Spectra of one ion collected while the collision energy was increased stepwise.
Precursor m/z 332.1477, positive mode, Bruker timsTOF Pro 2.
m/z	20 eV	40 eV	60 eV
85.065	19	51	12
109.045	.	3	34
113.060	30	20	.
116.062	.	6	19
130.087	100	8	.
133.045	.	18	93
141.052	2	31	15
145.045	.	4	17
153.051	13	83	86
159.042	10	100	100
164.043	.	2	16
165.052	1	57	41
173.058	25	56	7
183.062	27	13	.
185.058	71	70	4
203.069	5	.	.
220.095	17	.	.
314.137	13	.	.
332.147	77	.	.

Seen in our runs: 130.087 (C6H12NO2+) tops the low-energy scan, 159.042 (C8H6F3+) tops the high-energy scan.
Adduct	[M+H]+
Formula	C16H20F3NO3
Smiles	O=C(NC(CCO)c1cccc(C(F)(F)F)c1)C1CCOCC1
Name	N-{3-hydroxy-1-[3-(trifluoromethyl)phenyl]propyl}oxane-4-carboxamide
